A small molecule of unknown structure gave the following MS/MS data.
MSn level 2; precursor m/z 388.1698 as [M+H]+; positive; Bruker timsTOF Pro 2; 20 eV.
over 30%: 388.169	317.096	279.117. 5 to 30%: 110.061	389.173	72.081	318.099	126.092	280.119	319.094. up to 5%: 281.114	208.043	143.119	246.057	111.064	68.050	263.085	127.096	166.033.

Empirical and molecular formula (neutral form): C20H25N3O3S. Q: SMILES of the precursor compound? c1(CSc2ccccc2C(=O)NCCC(=O)N2CCCC2)c(C)noc1C.
